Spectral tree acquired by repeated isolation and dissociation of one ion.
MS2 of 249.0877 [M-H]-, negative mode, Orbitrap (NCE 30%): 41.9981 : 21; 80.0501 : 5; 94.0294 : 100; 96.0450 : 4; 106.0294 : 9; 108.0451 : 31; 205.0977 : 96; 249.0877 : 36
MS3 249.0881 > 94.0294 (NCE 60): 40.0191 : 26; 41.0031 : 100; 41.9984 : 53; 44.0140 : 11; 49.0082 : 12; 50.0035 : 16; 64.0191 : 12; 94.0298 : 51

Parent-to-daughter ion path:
C12H13N2O4- -(C7H9NO3)-> C5H4NO-
What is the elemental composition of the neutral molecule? C12H14N2O4. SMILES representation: COc1ncccc1C(=O)N1CCC(C(=O)O)C1.
